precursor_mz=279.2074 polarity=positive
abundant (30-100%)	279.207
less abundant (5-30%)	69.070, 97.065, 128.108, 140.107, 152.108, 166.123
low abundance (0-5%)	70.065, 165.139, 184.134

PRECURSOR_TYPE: [M+H-H2O]+. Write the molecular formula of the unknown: C16H28N2O3. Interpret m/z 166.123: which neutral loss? C6H11NO. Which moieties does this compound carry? amide; alcohol. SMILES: CN(CC(O)CNC(=O)C1(C)CCC1)C(=O)C1(C)CCC1. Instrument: Bruker timsTOF Pro 2. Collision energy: 20 eV. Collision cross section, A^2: 166.3.
